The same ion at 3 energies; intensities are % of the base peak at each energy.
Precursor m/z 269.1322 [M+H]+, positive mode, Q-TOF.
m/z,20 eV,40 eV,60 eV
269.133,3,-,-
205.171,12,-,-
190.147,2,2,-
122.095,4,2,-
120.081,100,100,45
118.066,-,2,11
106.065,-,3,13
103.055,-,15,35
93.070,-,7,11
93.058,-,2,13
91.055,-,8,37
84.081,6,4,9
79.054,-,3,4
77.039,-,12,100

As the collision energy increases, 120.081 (C8H10N+) gives way to 77.039 (C6H5+) as the dominant ion.
formula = C13H20N2O2S
smiles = Cc1cccc(NS(=O)(=O)N2CCCCC2)c1C
